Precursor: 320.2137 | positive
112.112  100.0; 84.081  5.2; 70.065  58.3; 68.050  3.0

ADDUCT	[M+H]+
FORMULA	C18H26FN3O
FRAGMENTS	112.112 C7H14N+, 84.081 C5H10N+, 70.065 C4H8N+, 68.050 C4H6N+
DIAGNOSTIC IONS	70.065 = pyrrolinium (proline/pyrrolidine immonium)
GROUPS	amide, tertiary amine, aniline nitrogen, benzene ring, pyrrolidine, aryl fluoride
SMILES	CCCN1CCCC1C(=O)Nc1cc(F)cc(N2CCCC2)c1
NAME	N-[3-fluoro-5-(pyrrolidin-1-yl)phenyl]-1-propylpyrrolidine-2-carboxamide
INSTRUMENT	Bruker timsTOF Pro 2
COLLISION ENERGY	60 eV
CCS	180.7
